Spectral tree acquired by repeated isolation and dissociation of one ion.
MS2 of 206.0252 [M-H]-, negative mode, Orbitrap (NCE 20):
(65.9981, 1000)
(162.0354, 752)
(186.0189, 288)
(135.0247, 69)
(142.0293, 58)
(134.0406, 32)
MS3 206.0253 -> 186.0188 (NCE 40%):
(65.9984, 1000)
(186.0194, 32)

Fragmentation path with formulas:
C10H5FNO3- -(FH)-> C10H4NO3-
What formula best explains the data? C10H6FNO3. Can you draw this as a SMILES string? O=C(O)c1cnoc1-c1ccccc1F.
